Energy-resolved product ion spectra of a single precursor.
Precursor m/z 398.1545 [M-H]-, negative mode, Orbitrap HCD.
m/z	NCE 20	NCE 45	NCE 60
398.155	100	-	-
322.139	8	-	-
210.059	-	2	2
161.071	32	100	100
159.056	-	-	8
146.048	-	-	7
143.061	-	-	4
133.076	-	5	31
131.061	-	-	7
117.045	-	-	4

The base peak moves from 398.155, C21H24N3O3S-, at the lowest energy to 161.071, C9H9N2O-, at the highest.
1. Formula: C21H25N3O3S
2. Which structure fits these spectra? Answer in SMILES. C(Cn1nc(C)c(-c2ccco2)c1C)NS(=O)(=O)c1ccc2c(c1)CCCC2
